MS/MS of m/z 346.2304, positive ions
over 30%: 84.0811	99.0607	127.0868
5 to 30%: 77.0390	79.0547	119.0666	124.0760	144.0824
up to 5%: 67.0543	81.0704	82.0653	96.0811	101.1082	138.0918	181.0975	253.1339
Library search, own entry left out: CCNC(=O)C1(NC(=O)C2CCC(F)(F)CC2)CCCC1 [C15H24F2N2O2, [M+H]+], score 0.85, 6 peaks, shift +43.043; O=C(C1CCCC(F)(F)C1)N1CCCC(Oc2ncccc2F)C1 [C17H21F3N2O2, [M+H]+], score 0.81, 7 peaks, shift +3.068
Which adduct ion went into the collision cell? [M+H]+
State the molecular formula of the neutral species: C17H29F2N3O2
Key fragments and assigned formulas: 127.0868 C6H11N2O+, 99.0607 C6H8F+, 84.0811 C5H10N+
Note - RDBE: 4
Compound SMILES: CC(C)(C)NC(=O)N1CCC(NC(=O)C2CCC(F)(F)CC2)CC1
Instrument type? Bruker timsTOF Pro 2
CE: 60 eV
Collision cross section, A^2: 186.0
